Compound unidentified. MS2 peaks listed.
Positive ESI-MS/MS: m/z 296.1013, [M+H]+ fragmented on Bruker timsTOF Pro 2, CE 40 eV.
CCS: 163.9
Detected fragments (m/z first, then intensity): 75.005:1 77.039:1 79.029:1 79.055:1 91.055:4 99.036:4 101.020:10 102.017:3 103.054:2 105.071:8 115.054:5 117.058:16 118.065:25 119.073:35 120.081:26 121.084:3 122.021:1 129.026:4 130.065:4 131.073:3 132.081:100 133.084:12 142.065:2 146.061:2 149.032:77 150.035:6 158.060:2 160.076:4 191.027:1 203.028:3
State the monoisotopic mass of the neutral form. 295.0932
Give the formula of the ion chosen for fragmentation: C14H13F3N3O+
Can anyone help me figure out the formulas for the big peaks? 160.076 C10H10NO+; 149.032 C5H4F3N2+; 132.081 C9H10N+; 130.065 C9H8N+; 120.081 C8H10N+; 119.073 C8H9N+; 118.065 C8H8N+; 117.058 C8H7N+
Interpret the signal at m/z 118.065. C8H8N+
Proposed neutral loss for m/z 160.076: C4H3F3N2
List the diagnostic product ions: 91.055 = benzyl/tropylium
Identify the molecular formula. C14H12F3N3O
Structure, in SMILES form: O=C(Cn1ccc(C(F)(F)F)n1)N1CCc2ccccc21
